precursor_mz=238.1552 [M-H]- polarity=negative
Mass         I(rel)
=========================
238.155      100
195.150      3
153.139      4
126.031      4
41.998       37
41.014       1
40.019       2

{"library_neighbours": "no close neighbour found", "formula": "C12H21N3O2", "class": "Organoheterocyclic compounds > Diazines > Pyrimidines and pyrimidine derivatives", "smiles": "CCCCCCCCNc1cc(=O)[nH]c(=O)[nH]1", "instrument": "Orbitrap ID-X, MSn scans merged into one pseudo-MS2", "collision_energy": "NCE 20/30/40/60 merged"}
